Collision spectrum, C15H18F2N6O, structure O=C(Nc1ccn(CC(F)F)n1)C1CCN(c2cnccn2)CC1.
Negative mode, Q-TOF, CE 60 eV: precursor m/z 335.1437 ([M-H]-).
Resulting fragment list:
dominant (>30%): m/z 94.0420, 108.0209 [C4H2N3O-]
intermediate (5-30%): m/z 81.0357 [C5H5O-], 116.0538
minor (<5%): m/z 148.0497 [C7H6N3O-]
Ion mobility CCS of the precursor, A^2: 185.2
